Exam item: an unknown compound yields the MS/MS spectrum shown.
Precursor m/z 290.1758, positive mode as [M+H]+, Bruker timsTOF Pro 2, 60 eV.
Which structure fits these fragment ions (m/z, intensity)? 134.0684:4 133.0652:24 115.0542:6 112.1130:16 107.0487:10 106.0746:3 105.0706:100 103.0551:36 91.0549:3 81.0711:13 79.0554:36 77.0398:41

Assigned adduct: [M+H]+. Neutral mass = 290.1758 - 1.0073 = 289.1685 Da.
Mass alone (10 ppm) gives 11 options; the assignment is C17H23NO3, error +2.5 ppm, RDBE 7.
Main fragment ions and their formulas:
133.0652 C9H9O+, loss of C8H15NO2
112.1130 C7H14N+, loss of C10H10O3
105.0706 C8H9+, loss of C9H15NO3
103.0551 C8H7+, loss of C9H17NO3
81.0711 C6H9+, loss of C11H15NO3
79.0554 C6H7+, loss of C11H17NO3
77.0398 C6H5+, loss of C11H19NO3; phenyl
The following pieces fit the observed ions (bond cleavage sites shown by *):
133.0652 *C1CCc2ccccc2O1
112.1130 *N(C)CC1(*)CCCC1
105.0706 *CCc1ccccc1*
103.0551 *CCc1ccccc1*
ID: CN(CC1(O)CCCC1)C(=O)C1CCc2ccccc2O1  FORMULA: C17H23NO3
This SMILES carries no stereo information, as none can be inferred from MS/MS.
